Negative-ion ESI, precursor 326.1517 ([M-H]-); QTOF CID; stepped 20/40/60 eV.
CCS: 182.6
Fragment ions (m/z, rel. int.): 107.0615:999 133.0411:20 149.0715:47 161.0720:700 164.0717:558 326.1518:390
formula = C18H21N3O3
smiles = COc1cc(C(=O)NCCC(=O)Nc2ccc(C)cn2)ccc1C
